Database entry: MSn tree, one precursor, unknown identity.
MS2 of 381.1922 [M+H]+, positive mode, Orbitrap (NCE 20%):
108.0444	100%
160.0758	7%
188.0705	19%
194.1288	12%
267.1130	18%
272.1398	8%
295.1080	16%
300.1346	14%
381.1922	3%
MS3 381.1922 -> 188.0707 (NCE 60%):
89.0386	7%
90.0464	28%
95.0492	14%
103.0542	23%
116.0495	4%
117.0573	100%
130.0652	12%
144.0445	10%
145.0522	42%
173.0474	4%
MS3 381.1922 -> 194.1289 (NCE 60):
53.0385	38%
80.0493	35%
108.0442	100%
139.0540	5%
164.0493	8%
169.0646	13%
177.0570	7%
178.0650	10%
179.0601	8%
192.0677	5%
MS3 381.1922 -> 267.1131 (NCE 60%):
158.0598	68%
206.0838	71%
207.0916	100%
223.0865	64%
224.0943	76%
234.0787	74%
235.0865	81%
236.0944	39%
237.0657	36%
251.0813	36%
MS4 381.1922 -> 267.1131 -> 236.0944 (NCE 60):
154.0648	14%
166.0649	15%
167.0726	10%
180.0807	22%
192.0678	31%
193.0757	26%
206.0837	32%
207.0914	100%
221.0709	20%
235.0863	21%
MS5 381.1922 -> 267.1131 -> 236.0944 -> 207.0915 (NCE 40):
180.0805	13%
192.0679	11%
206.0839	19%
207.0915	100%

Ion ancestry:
C21H25N4O3+ -(C10H15N3O)-> C11H10NO2+
C21H25N4O3+ -(C11H9NO2)-> C10H16N3O+
FORMULA	C21H24N4O3
SMILES	COc1ccc2[nH]cc(CC(=O)N3CCN(C(=O)c4cccn4C)CC3)c2c1
